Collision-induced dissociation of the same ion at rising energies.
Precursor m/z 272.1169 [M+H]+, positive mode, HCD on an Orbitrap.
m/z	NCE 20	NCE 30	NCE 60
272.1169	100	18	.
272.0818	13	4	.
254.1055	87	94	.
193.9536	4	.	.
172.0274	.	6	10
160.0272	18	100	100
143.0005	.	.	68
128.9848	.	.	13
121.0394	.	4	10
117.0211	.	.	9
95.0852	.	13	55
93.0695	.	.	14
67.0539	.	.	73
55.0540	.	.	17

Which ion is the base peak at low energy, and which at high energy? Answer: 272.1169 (C12H19ClN3O2+) and 160.0272 (C5H7ClN3O+), respectively.
Formula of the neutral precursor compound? C12H18ClN3O2. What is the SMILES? COc1ncc(Cl)c(NCC2(O)CCCCC2)n1.
